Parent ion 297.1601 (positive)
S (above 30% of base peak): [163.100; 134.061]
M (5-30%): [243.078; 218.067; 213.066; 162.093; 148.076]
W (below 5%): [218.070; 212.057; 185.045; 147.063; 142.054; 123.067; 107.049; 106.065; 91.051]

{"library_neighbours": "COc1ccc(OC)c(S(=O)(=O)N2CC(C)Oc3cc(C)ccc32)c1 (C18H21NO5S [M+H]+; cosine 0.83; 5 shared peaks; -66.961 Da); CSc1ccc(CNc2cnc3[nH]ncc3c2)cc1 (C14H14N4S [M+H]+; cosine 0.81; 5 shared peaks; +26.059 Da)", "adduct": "[M+H]+", "formula": "C18H20N2O2", "fragments": "163.100 C10H13NO+; 162.093 C10H12NO+; 148.076 C9H10NO+; 134.061 C8H8NO+; 106.065 C7H8N+", "smiles": "Cc1ccc2c(c1)OC(C)CN2Cc1ccc(C(N)=O)cc1", "instrument": "Bruker timsTOF Pro 2", "collision_energy": "40 eV", "ccs": "164.1"}
